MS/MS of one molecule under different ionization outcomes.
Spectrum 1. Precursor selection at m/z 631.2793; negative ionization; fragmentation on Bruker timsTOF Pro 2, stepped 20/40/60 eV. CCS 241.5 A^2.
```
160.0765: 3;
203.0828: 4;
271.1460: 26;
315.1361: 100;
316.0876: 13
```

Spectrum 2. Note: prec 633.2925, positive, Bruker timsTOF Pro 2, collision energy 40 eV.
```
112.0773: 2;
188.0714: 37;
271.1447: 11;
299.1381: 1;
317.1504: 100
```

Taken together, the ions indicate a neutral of 316.1433 from 631.2793 as [2M-H]-; 316.1426 from 633.2925 as [2M+H]+.
FORMULA: C17H20N2O4
FRAGMENTS: from the [2M+H]+ precursor, 317.1504 C17H21N2O4+, 271.1447 C16H19N2O2+, 188.0714 C11H10NO2+
SMILES: CC1(C(=O)O)CCN(C(=O)c2cccc(N3CCCC3=O)c2)C1
